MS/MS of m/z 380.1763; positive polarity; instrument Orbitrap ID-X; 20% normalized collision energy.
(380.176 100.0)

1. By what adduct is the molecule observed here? [M+H]+
2. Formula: C25H21N3O
